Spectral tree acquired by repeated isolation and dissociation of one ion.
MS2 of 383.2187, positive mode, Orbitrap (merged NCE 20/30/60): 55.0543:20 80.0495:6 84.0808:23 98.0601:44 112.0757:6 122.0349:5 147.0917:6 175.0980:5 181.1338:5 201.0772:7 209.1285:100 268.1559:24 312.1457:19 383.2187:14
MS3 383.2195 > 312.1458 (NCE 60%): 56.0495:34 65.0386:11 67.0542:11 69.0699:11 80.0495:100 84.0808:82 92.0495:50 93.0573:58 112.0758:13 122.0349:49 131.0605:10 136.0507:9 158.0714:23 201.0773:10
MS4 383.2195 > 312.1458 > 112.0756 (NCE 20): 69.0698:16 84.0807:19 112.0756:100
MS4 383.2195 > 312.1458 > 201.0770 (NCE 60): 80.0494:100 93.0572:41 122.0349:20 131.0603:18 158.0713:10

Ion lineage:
C20H27N6O2+ -(C4H9N)-> C16H18N5O2+ -(C10H8N4O)-> C6H10NO+
C20H27N6O2+ -(C4H9N)-> C16H18N5O2+ -(C6H9NO)-> C10H9N4O+
1. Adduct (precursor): [M+H]+
2. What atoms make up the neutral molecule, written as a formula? C20H26N6O2
3. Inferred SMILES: O=C(Nc1cnn(Cc2ccncc2)c1)C1CCCN(C(=O)N2CCCC2)C1
